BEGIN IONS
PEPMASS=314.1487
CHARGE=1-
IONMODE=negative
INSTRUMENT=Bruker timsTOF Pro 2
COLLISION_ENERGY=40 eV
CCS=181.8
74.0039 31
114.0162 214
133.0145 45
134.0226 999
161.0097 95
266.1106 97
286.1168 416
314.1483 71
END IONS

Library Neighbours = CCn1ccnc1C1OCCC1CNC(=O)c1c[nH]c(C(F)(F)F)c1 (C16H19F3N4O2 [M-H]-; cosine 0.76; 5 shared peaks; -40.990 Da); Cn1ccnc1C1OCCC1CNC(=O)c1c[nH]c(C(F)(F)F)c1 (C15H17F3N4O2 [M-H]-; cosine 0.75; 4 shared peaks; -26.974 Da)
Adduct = [M-H]-
Neutral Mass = 315.1558
Formula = C15H20F3N3O
Fragments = 286.1168 C13H15F3N3O-, 134.0226 C5H3F3N-, 114.0162 C5H2F2N-
Name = N-[(1-cyclopropylpiperidin-4-yl)methyl]-5-(trifluoromethyl)-1H-pyrrole-3-carboxamide
Smiles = O=C(NCC1CCN(C2CC2)CC1)c1c[nH]c(C(F)(F)F)c1
